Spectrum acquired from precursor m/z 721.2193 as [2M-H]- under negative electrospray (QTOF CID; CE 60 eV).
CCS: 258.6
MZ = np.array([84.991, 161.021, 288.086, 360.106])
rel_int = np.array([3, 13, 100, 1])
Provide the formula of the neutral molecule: C16H18F3NO5. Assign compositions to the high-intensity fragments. 288.086 C13H13F3NO3-, 84.991 CF3O-. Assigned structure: O=C(O)CCN(C(=O)c1ccc(OC(F)(F)F)cc1)C1CCOCC1.
